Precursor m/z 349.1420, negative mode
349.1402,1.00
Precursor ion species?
[M-H]-
Which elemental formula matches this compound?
C18H18N6O2
Structure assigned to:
EiM08-38283
Structure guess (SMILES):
c12nc(C)c(CCC(=O)Nc3cnn(C)c3)c(=O)n1[nH]c1ccccc12
Which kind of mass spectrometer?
Orbitrap ID-X
CE:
20% (normalized)
